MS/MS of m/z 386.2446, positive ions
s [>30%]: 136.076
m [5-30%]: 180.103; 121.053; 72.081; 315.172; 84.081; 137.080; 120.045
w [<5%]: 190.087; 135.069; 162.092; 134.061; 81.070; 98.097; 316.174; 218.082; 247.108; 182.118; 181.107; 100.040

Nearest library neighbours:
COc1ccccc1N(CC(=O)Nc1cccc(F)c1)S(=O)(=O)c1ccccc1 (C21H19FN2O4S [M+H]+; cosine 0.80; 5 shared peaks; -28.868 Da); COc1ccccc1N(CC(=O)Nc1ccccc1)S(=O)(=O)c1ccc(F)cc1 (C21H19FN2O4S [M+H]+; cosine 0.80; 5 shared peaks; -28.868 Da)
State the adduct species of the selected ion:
[M+H]+
Elemental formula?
C22H31N3O3
Diagnostic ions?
84.081 = tetrahydropyridinium (piperidine type)
Candidate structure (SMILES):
COc1ccccc1N1CC(C(=O)N2CCC(C)(N3CCCC3)CC2)CC1=O
Instrument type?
Bruker timsTOF Pro 2
Which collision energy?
40 eV
Collision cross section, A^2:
185.5
